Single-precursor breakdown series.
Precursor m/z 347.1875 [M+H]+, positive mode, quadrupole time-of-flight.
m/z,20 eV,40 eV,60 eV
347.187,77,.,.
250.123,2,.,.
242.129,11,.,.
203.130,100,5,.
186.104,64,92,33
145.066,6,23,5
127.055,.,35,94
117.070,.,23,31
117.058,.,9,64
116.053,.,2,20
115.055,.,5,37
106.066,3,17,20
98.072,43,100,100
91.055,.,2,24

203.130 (C11H15N4+) is most intense at low collision energy but is overtaken by 98.072 (C4H8N3+) at high collision energy.
Determine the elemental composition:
C21H22N4O
Assigned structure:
Cc1nnc(C(NC(=O)C2CC2c2ccccc2)c2ccccc2)n1C
Known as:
N-[(4,5-dimethyl-4H-1,2,4-triazol-3-yl)(phenyl)methyl]-2-phenylcyclopropane-1-carboxamide
